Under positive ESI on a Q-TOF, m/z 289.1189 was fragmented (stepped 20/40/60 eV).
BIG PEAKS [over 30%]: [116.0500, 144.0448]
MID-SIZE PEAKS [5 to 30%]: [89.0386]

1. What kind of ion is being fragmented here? [M+H]+
2. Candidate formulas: C15H22ClFS (+0.5 ppm), C9H22Cl2N4O2 (-1.2 ppm), C15H16N2O4 (+2.1 ppm), C12H23ClF2OS (-3.5 ppm), C11H20F3O3P (+4.9 ppm); 38 CHNOPSFCl formulas within 10 ppm
3. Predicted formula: C15H16N2O4
4. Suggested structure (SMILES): O=C(O)CC1COCCN1C(=O)c1cccc2[nH]ccc12
5. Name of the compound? 2-[4-(1H-indole-4-carbonyl)morpholin-3-yl]acetic acid
